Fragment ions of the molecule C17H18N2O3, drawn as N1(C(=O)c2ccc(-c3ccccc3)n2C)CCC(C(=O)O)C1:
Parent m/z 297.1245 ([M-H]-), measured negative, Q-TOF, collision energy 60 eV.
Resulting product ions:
[156.083:2 (C11H10N-); 154.066:100 (C11H8N-); 140.052:7 (C10H6N-); 140.048:3; 115.055:2; 101.038:8]
Collision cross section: 184.9
